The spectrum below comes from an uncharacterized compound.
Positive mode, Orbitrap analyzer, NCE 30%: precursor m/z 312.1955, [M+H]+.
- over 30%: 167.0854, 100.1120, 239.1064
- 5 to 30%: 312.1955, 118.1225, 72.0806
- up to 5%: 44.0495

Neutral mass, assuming [M+H]+: 312.1955 - 1.0073 = 311.1882 Da.
Searched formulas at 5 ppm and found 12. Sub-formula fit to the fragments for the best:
C10H23F2N7O2 +0.3 ppm, 58%
C20H25NO2 -1.0 ppm, 100%
C11H27FN5O2P -1.3 ppm, 100%
Result: C20H25NO2 (-1.0 ppm, RDBE 9). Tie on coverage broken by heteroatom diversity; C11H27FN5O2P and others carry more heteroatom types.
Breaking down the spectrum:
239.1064 C16H15O2+, loss of diethylamine (C4H11N)
167.0854 C13H11+, loss of C7H15NO2
118.1225 C6H16NO+, loss of C14H10O
100.1120 C6H14N+, loss of C14H12O2
72.0806 C4H10N+, loss of C16H16O2
Identified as adiphenine (C20H25NO2); SMILES: CCN(CC)CCOC(=O)C(c1ccccc1)c1ccccc1
Which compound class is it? Diphenylmethanes
